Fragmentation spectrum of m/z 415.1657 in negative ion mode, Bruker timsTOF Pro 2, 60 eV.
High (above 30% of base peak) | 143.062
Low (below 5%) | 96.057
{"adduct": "[M+Cl]-", "formula": "C20H24N6O2", "smiles": "Cn1nncc1CC(=O)NC1CC(Cn2ccnc2-c2ccccc2)CC1O"}
